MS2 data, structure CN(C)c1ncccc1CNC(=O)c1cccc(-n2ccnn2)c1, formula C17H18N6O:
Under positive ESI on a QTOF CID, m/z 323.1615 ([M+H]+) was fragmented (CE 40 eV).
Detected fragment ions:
strong (>30%): 92.0500 [C6H6N+] 123.0924 [C7H11N2+] 135.0926 [C8H11N2+]
medium (5-30%): 116.0502 [C8H6N+] 144.0449
weak (<5%): 94.0656 [C6H8N+] 108.0692 [C6H8N2+] 108.0804 [C7H10N+] 118.0650 [C8H8N+] 119.0605 [C7H7N2+] 121.0764 [C7H9N2+]
Ion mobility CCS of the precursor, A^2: 181.6
